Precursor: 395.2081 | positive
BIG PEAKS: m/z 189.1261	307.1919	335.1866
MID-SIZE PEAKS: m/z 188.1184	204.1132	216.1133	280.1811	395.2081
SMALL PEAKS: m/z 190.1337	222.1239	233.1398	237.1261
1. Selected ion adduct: [M+H]+
2. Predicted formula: C22H26N4O3
3. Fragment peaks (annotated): 335.1866 C20H23N4O+; 307.1919 C19H23N4+; 216.1133 C12H14N3O+; 204.1132 C11H14N3O+; 189.1261 C11H15N3+; 188.1184 C11H14N3+
4. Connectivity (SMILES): COC(=O)C(Cc1ccccc1)NC(=O)c1cc(C(C)C)nc2c1c(C)nn2C
5. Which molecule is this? EiM08-20278
6. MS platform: Orbitrap ID-X
7. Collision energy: 45% (normalized)
